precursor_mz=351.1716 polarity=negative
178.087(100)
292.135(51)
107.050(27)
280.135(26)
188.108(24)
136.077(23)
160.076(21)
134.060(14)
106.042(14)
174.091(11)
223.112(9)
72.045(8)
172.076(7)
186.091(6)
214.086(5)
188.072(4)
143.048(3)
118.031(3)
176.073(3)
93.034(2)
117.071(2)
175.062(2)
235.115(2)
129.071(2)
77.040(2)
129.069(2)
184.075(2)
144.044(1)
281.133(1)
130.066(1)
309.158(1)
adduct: [M-H]-
formula: C21H24N2O3
fragments: 292.135 C19H18NO2-; 280.135 C18H18NO2-; 188.108 C12H14NO-; 178.087 C10H12NO2-; 160.076 C10H10NO-; 136.077 C8H10NO-; 134.060 C8H8NO-; 107.050 C7H7O-
smiles: CC(=O)N1CCc2ccccc2C1CC(=O)N(C)Cc1cccc(O)c1
name: 2-(2-acetyl-1,2,3,4-tetrahydroisoquinolin-1-yl)-N-[(3-hydroxyphenyl)methyl]-N-methylacetamide
instrument: Bruker timsTOF Pro 2
collision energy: 40 eV
ccs: 184.7
